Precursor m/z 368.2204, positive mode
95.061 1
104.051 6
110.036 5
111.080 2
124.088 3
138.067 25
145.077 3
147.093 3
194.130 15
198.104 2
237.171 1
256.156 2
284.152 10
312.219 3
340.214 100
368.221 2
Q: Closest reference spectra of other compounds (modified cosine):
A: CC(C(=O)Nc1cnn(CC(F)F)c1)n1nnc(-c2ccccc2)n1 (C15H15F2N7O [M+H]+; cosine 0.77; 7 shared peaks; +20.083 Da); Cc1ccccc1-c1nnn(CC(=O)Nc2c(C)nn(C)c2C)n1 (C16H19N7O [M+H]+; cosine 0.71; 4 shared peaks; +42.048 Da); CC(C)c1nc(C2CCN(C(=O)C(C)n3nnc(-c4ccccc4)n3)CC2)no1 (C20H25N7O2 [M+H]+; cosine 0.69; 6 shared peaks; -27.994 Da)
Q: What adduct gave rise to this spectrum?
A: [M+H]+
Q: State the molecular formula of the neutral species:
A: C19H25N7O
Q: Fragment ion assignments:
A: 194.130 C10H16N3O+; 147.093 C9H11N2+; 138.067 C6H8N3O+; 124.088 C6H10N3+; 110.036 C4H4N3O+; 104.051 C7H6N+
Q: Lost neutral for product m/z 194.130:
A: C9H10N4
Q: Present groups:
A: amide, benzene ring, pyrazole
Q: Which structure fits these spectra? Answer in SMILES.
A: CCc1c(NC(=O)C(C)n2nnc(-c3ccccc3)n2)cnn1CC(C)C
Q: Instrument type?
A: Bruker timsTOF Pro 2
Q: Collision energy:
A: stepped 20/40/60 eV
Q: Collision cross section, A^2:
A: 196.8
